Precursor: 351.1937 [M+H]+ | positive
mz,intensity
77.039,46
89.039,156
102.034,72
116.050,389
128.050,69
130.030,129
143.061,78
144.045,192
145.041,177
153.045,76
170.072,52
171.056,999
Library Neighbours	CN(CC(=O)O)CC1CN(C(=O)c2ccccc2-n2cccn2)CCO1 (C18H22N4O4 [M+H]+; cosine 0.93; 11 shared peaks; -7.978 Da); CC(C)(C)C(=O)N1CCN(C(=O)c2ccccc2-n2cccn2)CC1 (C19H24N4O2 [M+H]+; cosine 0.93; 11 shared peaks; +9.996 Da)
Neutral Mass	350.1855
Candidate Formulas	C17H27N4O2P (-2.1 ppm), C19H22N6O (+2.6 ppm), C18H27ClN4O (-2.6 ppm), C20H27FO4 (-8.3 ppm); 40 CHNOPSFCl formulas within 10 ppm
Formula	C19H22N6O
Fragments	171.056 C10H7N2O+, 153.045 C10H5N2+, 144.045 C9H6NO+, 143.061 C9H7N2+, 130.030 C8H4NO+, 116.050 C8H6N+, 102.034 C7H4N+, 89.039 C7H5+
Smiles	CC(C)c1nnc2n1CCN(C(=O)c1ccccc1-n1cccn1)C2C
Name	1-{2-[8-methyl-3-(propan-2-yl)-5H,6H,7H,8H-[1,2,4]triazolo[4,3-a]pyrazine-7-carbonyl]phenyl}-1H-pyrazole
Instrument	Bruker timsTOF Pro 2
Collision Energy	60 eV
Ccs	178.6
